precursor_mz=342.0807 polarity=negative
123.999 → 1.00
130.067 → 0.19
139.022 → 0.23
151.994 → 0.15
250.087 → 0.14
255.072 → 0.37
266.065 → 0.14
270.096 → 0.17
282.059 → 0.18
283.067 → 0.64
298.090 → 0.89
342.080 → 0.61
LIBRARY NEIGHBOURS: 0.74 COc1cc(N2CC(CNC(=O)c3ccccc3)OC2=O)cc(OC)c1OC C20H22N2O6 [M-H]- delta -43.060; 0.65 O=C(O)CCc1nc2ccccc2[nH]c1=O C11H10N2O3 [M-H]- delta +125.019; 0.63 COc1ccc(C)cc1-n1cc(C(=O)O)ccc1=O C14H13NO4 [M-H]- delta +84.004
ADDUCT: [M-H]-
FORMULA: C18H17NO4S
SMILES: c1(S(C)=O)ccc(C(=O)N2Cc3ccccc3CC2C(=O)O)cc1
INSTRUMENT: Bruker timsTOF Pro 2
COLLISION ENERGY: stepped 20/40/60 eV
CCS: 189.7
